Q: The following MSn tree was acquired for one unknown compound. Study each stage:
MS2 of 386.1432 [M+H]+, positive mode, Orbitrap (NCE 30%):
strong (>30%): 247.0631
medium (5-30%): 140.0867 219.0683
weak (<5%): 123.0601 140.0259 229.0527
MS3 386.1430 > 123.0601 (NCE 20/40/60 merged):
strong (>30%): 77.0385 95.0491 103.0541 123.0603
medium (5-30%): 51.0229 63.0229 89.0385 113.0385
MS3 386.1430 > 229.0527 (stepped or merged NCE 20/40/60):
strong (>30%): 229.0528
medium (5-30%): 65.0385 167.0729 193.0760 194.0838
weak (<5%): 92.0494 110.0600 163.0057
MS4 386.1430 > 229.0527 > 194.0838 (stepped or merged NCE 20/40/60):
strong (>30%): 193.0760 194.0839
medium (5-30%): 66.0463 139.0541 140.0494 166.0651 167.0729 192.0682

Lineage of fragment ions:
C21H22ClFN3O+ -(C13H14ClN3O)-> C8H8F+
C21H22ClFN3O+ -(C8H12FNO)-> C13H10ClN2+ -(Cl)-> C13H10N2+
What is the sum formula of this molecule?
C21H21ClFN3O
Structure, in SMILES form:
N#Cc1cc(Cl)ccc1N1CCC(C(=O)NCCc2ccccc2F)CC1
